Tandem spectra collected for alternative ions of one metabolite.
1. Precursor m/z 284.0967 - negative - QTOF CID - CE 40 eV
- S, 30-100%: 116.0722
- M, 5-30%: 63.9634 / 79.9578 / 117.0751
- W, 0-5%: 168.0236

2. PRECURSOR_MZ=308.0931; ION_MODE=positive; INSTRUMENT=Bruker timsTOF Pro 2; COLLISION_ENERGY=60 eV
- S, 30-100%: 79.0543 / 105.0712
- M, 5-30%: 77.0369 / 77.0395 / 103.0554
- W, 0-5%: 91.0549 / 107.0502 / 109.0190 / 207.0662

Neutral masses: 285.1040 from 284.0967 as [M-H]-; 285.1039 from 308.0931 as [M+Na]+.
Molecular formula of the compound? C13H19NO4S. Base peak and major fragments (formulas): from the [M-H]- precursor, 116.0722 C5H10NO2-; 79.9578 O3S-; 63.9634 O2S-. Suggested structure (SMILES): CCCN(CC(=O)O)S(=O)(=O)Cc1ccc(C)cc1. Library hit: 2-[N-propyl(4-methylphenyl)methanesulfonamido]acetic acid.
